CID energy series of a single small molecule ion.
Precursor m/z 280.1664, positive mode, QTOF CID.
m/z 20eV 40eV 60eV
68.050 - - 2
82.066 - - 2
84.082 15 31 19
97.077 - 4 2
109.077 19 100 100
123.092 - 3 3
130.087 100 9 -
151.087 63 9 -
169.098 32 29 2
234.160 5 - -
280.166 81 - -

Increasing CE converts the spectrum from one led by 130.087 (C6H12NO2+) to one led by 109.077 (C6H9N2+).
{"adduct": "[M+H]+", "fragments": "151.087 C8H11N2O+, 130.087 C6H12NO2+, 109.077 C6H9N2+, 84.082 C5H10N+", "formula": "C14H21N3O3", "name": "1-[3-(1,3-dimethyl-1H-pyrazol-4-yl)propanoyl]piperidine-2-carboxylic acid", "smiles": "Cc1nn(C)cc1CCC(=O)N1CCCCC1C(=O)O"}
